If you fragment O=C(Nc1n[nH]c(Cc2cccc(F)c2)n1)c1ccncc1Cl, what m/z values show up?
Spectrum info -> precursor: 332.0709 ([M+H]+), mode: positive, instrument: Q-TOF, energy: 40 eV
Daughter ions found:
109.0454(27) (C7H6F+); 111.9953(41) (C5H3ClN+); 139.9903(100) (C6H3ClNO+); 296.0941(10) (C15H11FN5O+); 314.0609(81) (C15H10ClFN5+)
CCS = 177.9
